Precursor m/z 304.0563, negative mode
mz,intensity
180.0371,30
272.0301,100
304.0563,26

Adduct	[M-H]-
Candidate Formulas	C8H12ClN7O4 (-1.2 ppm), C9H15F3NO5P (-1.4 ppm), C12H14F2NO4P (+2.4 ppm), C11H13F2N3O3S (-3.3 ppm), C12H17FNO3PS (-4.9 ppm); 27 CHNOPSFCl formulas within 5 ppm
Formula	C11H13F2N3O3S
Fragments	272.0301 C10H8F2N3O2S-; 180.0371 C8H4F2N3-
Neutral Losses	CH4O (methanol) to 272.0301
Name	N-[(4,5-difluoro-1H-1,3-benzodiazol-2-yl)methyl]-2-methoxyethane-1-sulfonamide
Smiles	COCCS(=O)(=O)NCc1nc2c(F)c(F)ccc2[nH]1
Instrument	Orbitrap ID-X
Collision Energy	15% (normalized)
